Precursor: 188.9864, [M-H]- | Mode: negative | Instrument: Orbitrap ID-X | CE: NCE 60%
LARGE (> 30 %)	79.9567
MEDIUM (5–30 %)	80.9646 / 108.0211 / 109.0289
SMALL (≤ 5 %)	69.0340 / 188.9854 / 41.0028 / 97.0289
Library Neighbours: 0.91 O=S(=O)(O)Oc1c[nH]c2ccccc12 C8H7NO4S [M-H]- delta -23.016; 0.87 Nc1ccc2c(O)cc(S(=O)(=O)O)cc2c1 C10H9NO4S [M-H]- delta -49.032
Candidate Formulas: C6H6O5S (+0.4 ppm), C9H3ClN2O (+1.5 ppm), C5H4FN2O3P (-3.6 ppm); 6 CHNOPSFCl formulas within 5 ppm
Formula: C6H6O5S
Diagnostic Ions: 79.9567 = SO3 radical anion
Class: Benzene and substituted derivatives / Benzenesulfonic acids and derivatives
Smiles: O=S(=O)(O)c1cc(O)ccc1O
Name: 2,5-Dihydroxybenzenesulfonic Acid
